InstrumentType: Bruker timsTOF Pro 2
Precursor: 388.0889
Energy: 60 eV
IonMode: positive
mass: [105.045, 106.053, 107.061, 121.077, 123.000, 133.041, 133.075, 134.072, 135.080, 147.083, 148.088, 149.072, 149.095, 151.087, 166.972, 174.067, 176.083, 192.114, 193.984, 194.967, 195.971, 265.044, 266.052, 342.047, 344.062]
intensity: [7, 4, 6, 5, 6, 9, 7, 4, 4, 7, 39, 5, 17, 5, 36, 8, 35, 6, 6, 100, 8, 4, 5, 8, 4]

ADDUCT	[M+H]+
NEUTRAL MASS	387.0808
PRECURSOR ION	C19H19ClN3O2S+
FRAGMENTS	194.967 C9H4ClOS+; 166.972 C8H4ClS+; 148.088 C8H10N3+
FORMULA	C19H18ClN3O2S
GROUPS	amide, aniline nitrogen, benzene ring, pyridine, morpholine, thiophene, aryl chloride
SMILES	C(=O)(Nc1ccc(N2CCOCC2)nc1C)c1sc2ccccc2c1Cl
NAME	3-chloro-N-[2-methyl-6-(morpholin-4-yl)pyridin-3-yl]-1-benzothiophene-2-carboxamide
